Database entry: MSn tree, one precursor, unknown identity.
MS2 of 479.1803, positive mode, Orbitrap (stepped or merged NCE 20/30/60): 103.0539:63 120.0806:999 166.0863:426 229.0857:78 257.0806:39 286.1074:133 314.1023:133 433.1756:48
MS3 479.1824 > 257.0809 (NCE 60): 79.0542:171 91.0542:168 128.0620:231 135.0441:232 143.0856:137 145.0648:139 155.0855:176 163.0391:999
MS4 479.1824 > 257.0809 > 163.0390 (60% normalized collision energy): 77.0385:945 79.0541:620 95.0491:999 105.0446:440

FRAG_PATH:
C26H27N2O7+ -(C11H14N2O3)-> C15H13O4+
- Precursor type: [M+H]+
- Deduce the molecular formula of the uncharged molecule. C26H26N2O7
- Compound: EiM07-17378
- Tentative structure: O=C(O)C(Cc1ccccc1)NC(=O)CNC(=O)COc1ccc2c3c(c(=O)oc2c1)CCCC3
